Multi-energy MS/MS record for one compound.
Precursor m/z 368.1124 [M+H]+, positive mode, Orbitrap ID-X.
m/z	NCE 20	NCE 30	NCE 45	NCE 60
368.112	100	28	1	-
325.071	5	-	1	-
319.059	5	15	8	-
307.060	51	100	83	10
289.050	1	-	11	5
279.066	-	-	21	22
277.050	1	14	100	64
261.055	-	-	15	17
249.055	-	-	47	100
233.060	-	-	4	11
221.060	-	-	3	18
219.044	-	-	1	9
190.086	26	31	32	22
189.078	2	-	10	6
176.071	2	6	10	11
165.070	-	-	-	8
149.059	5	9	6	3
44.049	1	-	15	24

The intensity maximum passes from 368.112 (C20H18NO6+) at low energy to 249.055 (C16H9O3+) at high energy.
Formula: C20H17NO6
Class: Alkaloids and derivatives / Phthalide isoquinolines
Smiles: CN1CCc2cc3c(cc2C1C1OC(=O)c2c1ccc1c2OCO1)OCO3
Name: bicuculline
